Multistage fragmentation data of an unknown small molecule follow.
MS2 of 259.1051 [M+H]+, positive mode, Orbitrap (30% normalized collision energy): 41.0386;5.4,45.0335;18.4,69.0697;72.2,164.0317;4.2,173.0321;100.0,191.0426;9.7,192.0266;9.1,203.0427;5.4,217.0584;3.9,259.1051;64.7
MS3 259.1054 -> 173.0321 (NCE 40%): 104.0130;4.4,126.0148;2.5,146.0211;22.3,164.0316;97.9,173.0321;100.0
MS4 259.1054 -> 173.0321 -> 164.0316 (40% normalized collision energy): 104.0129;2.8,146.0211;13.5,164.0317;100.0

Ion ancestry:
C12H14F3N2O+ -(C5H10O)-> C7H4F3N2+
FORMULA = C12H13F3N2O
SMILES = CC(C)C1COC(c2ccc(C(F)(F)F)cn2)=N1
